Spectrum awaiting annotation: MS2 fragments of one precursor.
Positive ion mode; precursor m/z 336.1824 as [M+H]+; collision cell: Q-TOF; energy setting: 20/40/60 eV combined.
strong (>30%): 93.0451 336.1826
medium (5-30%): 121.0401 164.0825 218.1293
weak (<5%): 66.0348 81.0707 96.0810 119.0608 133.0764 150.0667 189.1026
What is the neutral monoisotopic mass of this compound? 335.1746
What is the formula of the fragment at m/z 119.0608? C7H7N2+
Determine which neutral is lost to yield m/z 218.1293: C7H6N2
Elemental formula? C19H21N5O
Note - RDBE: 12
List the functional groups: amide, benzene ring, piperidine, imidazole
Resolved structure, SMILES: Cc1cnc(C(=O)N2CCCC(Cn3cnc4ccccc43)C2)cn1
